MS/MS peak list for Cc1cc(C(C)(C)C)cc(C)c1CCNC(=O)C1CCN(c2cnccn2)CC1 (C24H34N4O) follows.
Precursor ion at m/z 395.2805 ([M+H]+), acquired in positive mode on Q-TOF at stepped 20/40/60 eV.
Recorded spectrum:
108.0562/33 C5H6N3+|133.1018/4 C10H13+|134.0720/8 C7H8N3+|162.1033/30 C9H12N3+|172.0877/3 C10H10N3+|189.1645/17 C14H21+|190.0984/50 C10H12N3O+|395.2814/100 C24H35N4O+
CCS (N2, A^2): 191.9
